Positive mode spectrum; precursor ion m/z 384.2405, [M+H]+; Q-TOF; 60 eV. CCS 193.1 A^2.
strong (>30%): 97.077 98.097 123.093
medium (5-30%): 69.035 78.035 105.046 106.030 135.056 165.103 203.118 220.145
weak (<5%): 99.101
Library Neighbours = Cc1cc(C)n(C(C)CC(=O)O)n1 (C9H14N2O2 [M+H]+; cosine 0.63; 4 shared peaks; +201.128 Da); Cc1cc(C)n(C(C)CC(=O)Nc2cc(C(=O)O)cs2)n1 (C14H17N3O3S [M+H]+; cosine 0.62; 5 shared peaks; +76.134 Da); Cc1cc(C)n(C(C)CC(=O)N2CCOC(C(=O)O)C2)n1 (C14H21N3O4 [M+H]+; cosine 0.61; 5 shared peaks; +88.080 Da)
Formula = C21H29N5O2
Fragments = 123.093 C7H11N2+, 98.097 C6H12N+, 97.077 C5H9N2+
Smiles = Cc1cc(C)n(C(C)CC(=O)N2CCC(CNC(=O)c3ccccn3)CC2)n1
